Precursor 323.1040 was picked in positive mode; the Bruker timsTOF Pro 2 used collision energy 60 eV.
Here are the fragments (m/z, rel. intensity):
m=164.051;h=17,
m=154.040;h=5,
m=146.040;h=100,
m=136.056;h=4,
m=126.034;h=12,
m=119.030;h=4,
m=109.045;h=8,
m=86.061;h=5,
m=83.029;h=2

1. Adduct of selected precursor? [M+H]+
2. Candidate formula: C15H15FN2O5
3. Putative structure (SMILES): O=C1CC(C(=O)N2CCOC(C(=O)O)C2)c2ccc(F)cc2N1
